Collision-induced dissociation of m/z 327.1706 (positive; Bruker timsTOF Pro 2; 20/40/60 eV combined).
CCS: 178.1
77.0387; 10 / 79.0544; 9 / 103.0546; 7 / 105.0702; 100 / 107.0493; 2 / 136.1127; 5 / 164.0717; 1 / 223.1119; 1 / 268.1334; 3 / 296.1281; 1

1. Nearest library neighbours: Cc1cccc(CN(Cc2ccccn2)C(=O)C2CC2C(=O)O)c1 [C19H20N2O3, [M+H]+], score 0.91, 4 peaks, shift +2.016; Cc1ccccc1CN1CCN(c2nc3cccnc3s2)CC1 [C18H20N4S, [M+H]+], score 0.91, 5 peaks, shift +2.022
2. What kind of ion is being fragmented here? [M+H]+
3. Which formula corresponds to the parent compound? C19H22N2O3
4. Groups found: amide, benzene ring
5. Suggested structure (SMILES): Cc1ccccc1CN(C)C(=O)CNC(=O)COc1ccccc1
